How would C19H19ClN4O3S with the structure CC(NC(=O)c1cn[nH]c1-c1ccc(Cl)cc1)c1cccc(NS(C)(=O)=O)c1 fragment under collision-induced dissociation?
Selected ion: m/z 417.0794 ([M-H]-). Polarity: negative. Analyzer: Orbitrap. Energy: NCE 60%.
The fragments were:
Large, over 30%	177.0217
Medium, 5 to 30%	41.9981 [CNO-],76.9697 [CHO2S-],117.0578 [C8H7N-],118.0657 [C8H8N-],126.9950,148.0078,176.0139,196.0430 [C9H10NO2S-],204.0089,243.0959,301.1091 [C18H13N4O-],302.1166 [C18H14N4O-]
Small, up to 5%	63.9619 [O2S-],181.0198,242.0925
